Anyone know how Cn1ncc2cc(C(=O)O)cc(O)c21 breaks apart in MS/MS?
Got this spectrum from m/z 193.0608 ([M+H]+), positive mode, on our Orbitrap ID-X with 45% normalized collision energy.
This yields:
Tall [30-100%]: 104.0498	134.0479 [C7H6N2O+]
Medium [5-30%]: 80.0496	92.0497	94.0653	95.0494	105.0450 [C6H5N2+]	106.0528 [C6H6N2+]	119.0608 [C7H7N2+]	120.0448	122.0605	132.0449 [C8H6NO+]	147.0558 [C8H7N2O+]	148.0637 [C8H8N2O+]	149.0716 [C8H9N2O+]	161.0354 [C8H5N2O2+]	165.0666 [C8H9N2O2+]	175.0511 [C9H7N2O2+]	178.0381 [C8H6N2O3+]	193.0617 [C9H9N2O3+]
